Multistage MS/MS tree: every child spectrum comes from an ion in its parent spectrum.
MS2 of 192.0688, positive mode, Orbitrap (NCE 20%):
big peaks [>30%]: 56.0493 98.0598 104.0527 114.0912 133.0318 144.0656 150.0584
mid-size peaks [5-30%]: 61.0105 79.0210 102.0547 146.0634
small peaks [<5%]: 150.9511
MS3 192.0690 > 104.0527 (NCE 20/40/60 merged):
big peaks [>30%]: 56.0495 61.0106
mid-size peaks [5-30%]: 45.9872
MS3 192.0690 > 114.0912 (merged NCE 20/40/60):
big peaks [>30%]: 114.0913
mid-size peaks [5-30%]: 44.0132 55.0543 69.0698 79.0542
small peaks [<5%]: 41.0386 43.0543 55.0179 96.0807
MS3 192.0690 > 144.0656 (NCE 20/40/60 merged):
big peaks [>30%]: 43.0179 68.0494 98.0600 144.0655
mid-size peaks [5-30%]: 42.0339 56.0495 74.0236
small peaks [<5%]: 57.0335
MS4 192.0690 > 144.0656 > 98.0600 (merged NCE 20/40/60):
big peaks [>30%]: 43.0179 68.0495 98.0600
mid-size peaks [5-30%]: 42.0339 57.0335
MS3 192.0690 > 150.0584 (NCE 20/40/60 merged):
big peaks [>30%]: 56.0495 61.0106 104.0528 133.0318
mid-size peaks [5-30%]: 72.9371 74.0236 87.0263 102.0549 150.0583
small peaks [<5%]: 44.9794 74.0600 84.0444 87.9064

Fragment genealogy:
C7H14NO3S+ -(C3H4O3)-> C4H10NS+
C7H14NO3S+ -(CH4S)-> C6H10NO3+ -(CH2O2)-> C5H8NO+
C7H14NO3S+ -(C2H2O)-> C5H12NO2S+
Q: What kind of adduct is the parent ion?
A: [M+H]+
Q: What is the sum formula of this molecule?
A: C7H13NO3S
Q: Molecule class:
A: Organic acids and derivatives > Carboxylic acids and derivatives > Amino acids, peptides, and analogues
Q: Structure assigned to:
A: N-Acetyl-L-methionine
Q: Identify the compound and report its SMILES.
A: CSCCC(NC(C)=O)C(=O)O
